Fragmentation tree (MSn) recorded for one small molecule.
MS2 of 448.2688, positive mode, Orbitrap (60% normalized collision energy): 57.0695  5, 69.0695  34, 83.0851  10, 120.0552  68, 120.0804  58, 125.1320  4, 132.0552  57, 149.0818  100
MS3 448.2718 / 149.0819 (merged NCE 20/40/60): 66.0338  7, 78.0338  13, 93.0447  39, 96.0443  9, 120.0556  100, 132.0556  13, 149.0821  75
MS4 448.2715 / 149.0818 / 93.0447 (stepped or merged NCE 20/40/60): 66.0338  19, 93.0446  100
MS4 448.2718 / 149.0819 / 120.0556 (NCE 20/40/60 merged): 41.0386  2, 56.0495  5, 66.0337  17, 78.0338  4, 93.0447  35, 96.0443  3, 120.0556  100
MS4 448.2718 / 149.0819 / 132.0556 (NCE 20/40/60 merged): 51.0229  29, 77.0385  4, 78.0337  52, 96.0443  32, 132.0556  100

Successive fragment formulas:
C26H34N5O2+, minus C19H25NO2 gives C7H9N4+, minus C2H4N2 gives C5H5N2+
C26H34N5O2+, minus C19H25NO2 gives C7H9N4+, minus CH3N gives C6H6N3+
C26H34N5O2+, minus C19H25NO2 gives C7H9N4+, minus H3N gives C7H6N3+
What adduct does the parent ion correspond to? [M+H]+
Elemental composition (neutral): C26H33N5O2
Structure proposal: CC(C)C1CCC(C(=O)NC(Cc2ccccc2)C(=O)NCc2nnc3ccccn23)CC1
